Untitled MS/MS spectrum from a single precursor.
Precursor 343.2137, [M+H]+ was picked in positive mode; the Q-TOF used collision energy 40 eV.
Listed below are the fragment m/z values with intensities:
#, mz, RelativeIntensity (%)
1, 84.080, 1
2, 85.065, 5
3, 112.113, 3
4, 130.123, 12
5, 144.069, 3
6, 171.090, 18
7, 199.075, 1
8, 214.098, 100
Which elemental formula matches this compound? C19H26N4O2
Inferred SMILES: CCN(CC1CCCO1)C(=O)NC(C)c1cccc(-n2ccnc2)c1
